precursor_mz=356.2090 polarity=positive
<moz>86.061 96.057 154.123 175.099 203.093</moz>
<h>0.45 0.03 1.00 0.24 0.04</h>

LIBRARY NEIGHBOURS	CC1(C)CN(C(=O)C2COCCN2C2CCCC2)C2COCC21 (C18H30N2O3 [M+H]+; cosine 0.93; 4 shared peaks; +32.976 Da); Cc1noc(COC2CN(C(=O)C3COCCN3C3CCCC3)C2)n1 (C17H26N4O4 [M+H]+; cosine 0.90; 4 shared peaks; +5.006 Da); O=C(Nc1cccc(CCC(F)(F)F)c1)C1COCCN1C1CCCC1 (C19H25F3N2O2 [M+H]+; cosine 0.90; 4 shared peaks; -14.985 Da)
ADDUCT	[M+H]+
CANDIDATE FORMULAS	C19H25N5O2 (+2.5 ppm), C11H29N7O4S (+4.4 ppm), C14H26ClN9 (+4.9 ppm); 32 CHNOPSFCl formulas within 10 ppm
FORMULA	C19H25N5O2
PRECURSOR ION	C19H26N5O2+
FRAGMENTS	175.099 C9H11N4+; 154.123 C9H16NO+; 86.061 C4H8NO+
SMILES	O=C(Nc1ccn(Cc2ccncc2)n1)C1COCCN1C1CCCC1
NAME	4-cyclopentyl-N-{1-[(pyridin-4-yl)methyl]-1H-pyrazol-3-yl}morpholine-3-carboxamide
INSTRUMENT	Bruker timsTOF Pro 2
COLLISION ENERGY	40 eV
CCS	177.2
